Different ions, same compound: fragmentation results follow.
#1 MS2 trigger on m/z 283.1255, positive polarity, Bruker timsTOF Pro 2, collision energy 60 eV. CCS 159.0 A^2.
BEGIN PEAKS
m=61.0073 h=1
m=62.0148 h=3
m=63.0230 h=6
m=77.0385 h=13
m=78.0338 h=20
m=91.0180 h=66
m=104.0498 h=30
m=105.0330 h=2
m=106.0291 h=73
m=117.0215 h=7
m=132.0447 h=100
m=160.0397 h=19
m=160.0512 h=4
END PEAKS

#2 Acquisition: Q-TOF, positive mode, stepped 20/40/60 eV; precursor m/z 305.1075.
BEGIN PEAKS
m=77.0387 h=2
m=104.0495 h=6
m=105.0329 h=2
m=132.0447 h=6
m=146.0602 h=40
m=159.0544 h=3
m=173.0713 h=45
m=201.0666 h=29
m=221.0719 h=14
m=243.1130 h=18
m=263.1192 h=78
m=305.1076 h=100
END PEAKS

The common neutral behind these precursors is 282.1182 from 283.1255 as [M+H]+, 282.1183 from 305.1075 as [M+Na]+.
Question: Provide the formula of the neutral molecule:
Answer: C14H16F2N2O2
Question: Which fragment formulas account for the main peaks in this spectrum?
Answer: from the [M+Na]+ precursor, 263.1192 C14H16FN2O2+; 243.1130 C14H15N2O2+; 221.0719 C11H10FN2O2+; 201.0666 C11H9N2O2+; 173.0713 C10H9N2O+
Question: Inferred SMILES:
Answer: Cc1nc2c(C(=O)N(CC(F)F)C(C)C)cccc2o1
